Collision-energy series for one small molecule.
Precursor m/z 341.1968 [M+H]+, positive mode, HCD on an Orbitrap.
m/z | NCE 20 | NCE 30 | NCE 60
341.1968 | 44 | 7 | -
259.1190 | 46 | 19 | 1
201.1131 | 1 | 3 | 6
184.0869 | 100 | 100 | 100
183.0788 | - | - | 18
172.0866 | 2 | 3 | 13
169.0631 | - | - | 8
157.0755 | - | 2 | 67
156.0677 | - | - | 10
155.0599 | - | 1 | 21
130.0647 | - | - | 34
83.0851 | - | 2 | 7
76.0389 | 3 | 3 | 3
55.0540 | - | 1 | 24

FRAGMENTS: 259.1190 C13H15N4O2+; 184.0869 C11H10N3+; 183.0788 C11H9N3+; 172.0866 C10H10N3+; 157.0755 C10H9N2+; 155.0599 C10H7N2+; 130.0647 C9H8N+; 55.0540 C4H7+
FORMULA: C19H24N4O2
SMILES: O=C(COC1CCCCC1)N1CCc2[nH]cnc2C1c1cccnc1
